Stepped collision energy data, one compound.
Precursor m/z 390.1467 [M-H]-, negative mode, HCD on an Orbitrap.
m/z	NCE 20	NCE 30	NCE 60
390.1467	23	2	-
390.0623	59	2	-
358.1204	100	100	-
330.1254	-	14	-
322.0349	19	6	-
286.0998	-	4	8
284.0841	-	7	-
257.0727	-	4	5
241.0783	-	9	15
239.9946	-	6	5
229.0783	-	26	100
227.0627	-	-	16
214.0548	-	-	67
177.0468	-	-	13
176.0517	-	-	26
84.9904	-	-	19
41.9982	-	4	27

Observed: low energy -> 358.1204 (C18H17FN3O4-) base peak; high energy -> 229.0783 (C13H10FN2O-) base peak.
1. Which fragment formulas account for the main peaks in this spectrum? 358.1204 C18H17FN3O4-, 330.1254 C17H17FN3O3-, 241.0783 C14H10FN2O-, 229.0783 C13H10FN2O-, 227.0627 C13H8FN2O-, 214.0548 C12H7FN2O-, 177.0468 C9H6FN2O-, 176.0517 C10H7FNO-
2. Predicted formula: C19H22FN3O5
3. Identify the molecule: METHYL 4-{[1-(ETHOXYCARBONYL)PIPERIDIN-4-YL]AMINO}-6-FLUORO-2-OXO-1,2-DIHYDROQUINOLINE-3-CARBOXYLATE
4. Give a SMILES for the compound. COC(=O)c1c(NC2CCN(C(=O)OCC)CC2)c2cc(F)ccc2[nH]c1=O
